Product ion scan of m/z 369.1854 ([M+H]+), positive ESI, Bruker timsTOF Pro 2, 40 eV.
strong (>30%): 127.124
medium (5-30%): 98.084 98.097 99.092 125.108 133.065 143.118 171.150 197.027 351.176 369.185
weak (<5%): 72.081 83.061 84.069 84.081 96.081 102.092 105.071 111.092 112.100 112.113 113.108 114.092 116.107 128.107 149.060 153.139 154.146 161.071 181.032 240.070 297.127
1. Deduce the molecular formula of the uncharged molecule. C18H28N2O4S
2. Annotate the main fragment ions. 351.176 C18H27N2O3S+, 197.027 C9H9O3S+, 143.118 C7H15N2O+, 133.065 C9H9O+, 127.124 C7H15N2+, 125.108 C7H13N2+, 99.092 C5H11N2+, 98.084 C5H10N2+
3. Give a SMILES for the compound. CCC1CN(S(=O)(=O)c2ccc3c(c2)CCCO3)CCN1CC(C)O
